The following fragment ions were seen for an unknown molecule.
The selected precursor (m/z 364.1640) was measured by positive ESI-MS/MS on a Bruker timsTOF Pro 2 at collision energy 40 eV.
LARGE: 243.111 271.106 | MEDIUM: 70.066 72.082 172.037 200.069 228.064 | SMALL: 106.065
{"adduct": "[M+H]+", "formula": "C19H20F3N3O", "smiles": "c1cccc(CCN(C)C2CCN(c3ccc(C(F)(F)F)cc3)C2=O)n1"}
